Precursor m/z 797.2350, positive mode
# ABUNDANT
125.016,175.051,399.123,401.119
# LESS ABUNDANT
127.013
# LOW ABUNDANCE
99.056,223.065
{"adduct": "[2M+H]+", "formula": "C20H19ClN4O3", "rdbe": "13", "smiles": "Cn1c(=O)[nH]c2ccc(C(=O)N3CCN(Cc4ccc(Cl)cc4)C(=O)C3)cc21", "instrument": "Bruker timsTOF Pro 2", "collision_energy": "20/40/60 eV combined", "ccs": "267.0"}
